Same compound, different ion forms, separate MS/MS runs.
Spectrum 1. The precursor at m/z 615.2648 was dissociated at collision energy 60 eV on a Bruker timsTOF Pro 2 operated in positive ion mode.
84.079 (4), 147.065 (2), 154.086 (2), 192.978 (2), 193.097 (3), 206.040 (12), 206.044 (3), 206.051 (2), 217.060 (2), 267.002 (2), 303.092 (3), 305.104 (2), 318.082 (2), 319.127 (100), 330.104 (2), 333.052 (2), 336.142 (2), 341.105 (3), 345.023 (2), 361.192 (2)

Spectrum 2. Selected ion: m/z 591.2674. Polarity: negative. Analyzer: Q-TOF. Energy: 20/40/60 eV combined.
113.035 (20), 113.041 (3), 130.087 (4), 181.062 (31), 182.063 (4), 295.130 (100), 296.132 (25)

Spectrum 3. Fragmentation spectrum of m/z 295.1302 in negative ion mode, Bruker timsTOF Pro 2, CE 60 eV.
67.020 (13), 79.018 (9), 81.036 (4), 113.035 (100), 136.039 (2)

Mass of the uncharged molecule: 296.1378 from 615.2648 as [2M+Na]+, 296.1373 from 591.2674 as [2M-H]-, 296.1375 from 295.1302 as [M-H]-.
Formula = C14H20N2O5
Fragments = from the [2M-H]- precursor, 295.130 C14H19N2O5-, 181.062 C8H9N2O3-, 130.087 C6H12NO2-, 113.035 C4H5N2O2-
Smiles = C(NC(=O)C(C)NC(=O)c1ccco1)C(CCC)C(=O)O
